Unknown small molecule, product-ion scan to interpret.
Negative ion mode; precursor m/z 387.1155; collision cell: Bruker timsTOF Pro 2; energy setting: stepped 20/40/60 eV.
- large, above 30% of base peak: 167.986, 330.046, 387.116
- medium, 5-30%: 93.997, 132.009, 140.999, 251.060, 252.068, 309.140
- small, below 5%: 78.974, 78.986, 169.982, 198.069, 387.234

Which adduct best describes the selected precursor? [M-H]-. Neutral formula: C17H25ClN2O4S. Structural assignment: CC(C)COc1ccc(NC(=O)C2CCN(S(C)(=O)=O)CC2)cc1Cl. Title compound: N-[3-chloro-4-(2-methylpropoxy)phenyl]-1-methanesulfonylpiperidine-4-carboxamide.
